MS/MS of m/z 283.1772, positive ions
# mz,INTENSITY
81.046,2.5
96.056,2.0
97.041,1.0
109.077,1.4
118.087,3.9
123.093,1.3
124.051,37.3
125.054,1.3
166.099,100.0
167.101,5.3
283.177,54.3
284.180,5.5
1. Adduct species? [M+H]+
2. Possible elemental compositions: C13H22N4O3 (+2.6 ppm), C11H24F2N4S (+3.4 ppm), C11H19FN8 (-6.2 ppm), C13H25ClF2N2 (+8.8 ppm); 11 CHNOPSFCl formulas within 10 ppm
3. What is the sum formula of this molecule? C13H22N4O3
4. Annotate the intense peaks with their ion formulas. 166.099 C8H12N3O+; 124.051 C5H6N3O+; 118.087 C5H12NO2+
5. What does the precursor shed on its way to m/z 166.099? C5H11NO2
6. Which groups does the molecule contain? alcohol, urea, pyrazole
7. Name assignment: 1-[3-(hydroxymethyl)oxolan-3-yl]-3-[1-methyl-3-(propan-2-yl)-1H-pyrazol-4-yl]urea
8. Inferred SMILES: CC(C)c1nn(C)cc1NC(=O)NC1(CO)CCOC1
9. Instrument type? Bruker timsTOF Pro 2
10. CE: 20/40/60 eV combined
11. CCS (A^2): 168.9
